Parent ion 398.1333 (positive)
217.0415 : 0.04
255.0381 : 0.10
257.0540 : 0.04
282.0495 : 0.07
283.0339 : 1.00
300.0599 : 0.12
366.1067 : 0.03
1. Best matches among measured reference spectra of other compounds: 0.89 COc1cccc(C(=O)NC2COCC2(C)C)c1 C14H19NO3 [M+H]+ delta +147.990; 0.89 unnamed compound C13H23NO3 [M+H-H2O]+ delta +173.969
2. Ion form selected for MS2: [M+H]+
3. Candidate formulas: C17H23ClF3NO4 (-1.9 ppm), C9H20F4N7O4P (+2.4 ppm), C18H18F3N3O4 (+2.7 ppm); 150 CHNOPSFCl formulas within 10 ppm
4. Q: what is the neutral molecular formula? C18H18F3N3O4
5. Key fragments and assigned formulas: 300.0599 C12H9F3N3O3+; 283.0339 C12H6F3N2O3+; 282.0495 C12H7F3N3O2+; 257.0540 C11H8F3N2O2+; 255.0381 C11H6F3N2O2+
6. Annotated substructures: carboxylic acid, amide, methoxy, benzene ring, pyrazole, trifluoromethyl
7. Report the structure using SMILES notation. COCC(NC(=O)c1ccc(-n2ncc(C(=O)O)c2C(F)(F)F)cc1)C1CC1
8. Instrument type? Bruker timsTOF Pro 2
9. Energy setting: 40 eV
10. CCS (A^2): 194.7
